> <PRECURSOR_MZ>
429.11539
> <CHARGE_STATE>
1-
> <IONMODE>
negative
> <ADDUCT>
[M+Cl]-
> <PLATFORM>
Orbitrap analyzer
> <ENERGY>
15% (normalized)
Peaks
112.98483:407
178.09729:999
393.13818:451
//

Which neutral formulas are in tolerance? C15H25Cl2FN6O (+2.3 ppm), C18H23FN4O3S (-3.8 ppm), C14H24F5N2O3P (+3.9 ppm); 65 CHNOPSFCl formulas within 5 ppm
Give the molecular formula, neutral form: C18H23FN4O3S
What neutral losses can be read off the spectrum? ClH (hydrogen chloride) to 393.13818
Deduced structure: O=S(=O)(NCCOc1cc(N2CCCCC2)ncn1)c1ccc(F)c(C)c1
